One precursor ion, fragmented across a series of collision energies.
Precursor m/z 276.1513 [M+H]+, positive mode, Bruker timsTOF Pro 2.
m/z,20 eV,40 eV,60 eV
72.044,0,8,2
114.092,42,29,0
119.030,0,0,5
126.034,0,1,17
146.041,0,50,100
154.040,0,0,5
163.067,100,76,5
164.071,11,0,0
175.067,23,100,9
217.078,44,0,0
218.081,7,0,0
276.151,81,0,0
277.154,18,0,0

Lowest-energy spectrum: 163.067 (C9H8FN2+) on top. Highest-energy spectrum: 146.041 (C9H5FN+) on top.
Q: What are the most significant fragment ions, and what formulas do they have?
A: 217.078 C12H10FN2O+, 175.067 C10H8FN2+, 163.067 C9H8FN2+, 146.041 C9H5FN+, 114.092 C6H12NO+
Q: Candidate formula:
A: C15H18FN3O
Q: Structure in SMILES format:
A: CCCNC(=O)CCNc1ccc2ccc(F)cc2n1
